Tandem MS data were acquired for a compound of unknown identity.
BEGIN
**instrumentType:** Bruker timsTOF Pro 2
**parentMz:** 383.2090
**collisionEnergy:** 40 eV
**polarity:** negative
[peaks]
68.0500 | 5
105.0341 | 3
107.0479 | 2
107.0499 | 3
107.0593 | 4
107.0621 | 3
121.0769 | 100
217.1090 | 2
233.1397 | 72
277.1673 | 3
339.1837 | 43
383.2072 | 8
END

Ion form [M-H]-; neutral M computed as 383.2090 + 1.0073 = 384.2163.
57 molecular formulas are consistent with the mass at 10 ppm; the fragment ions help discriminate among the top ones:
C21H28N4O3 +0.4 ppm, 100%
C18H29FN4O4 -2.6 ppm, 100%
C15H29N8O2P +3.0 ppm, 100%
C19H33N2O4P -4.0 ppm, 100%
C14H25FN10O2 +4.4 ppm, 100%
Tied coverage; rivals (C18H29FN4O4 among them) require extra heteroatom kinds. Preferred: C21H28N4O3, +0.4 ppm, RDBE 10.
Annotated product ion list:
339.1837 C19H23N4O2-, loss of C2H4O
277.1673 C14H21N4O2-, loss of C7H6O
233.1397 C12H17N4O-, loss of C9H10O2
121.0769 C7H9N2-, loss of C14H18N2O3
107.0499 C7H7O-, loss of C14H20N4O2
68.0500 C4H6N-, loss of C17H21N3O3
Best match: COc1ccccc1CN1CCN(C(=O)c2n[nH]c3c2CC(C)OC3C)CC1 [C21H28N4O3]
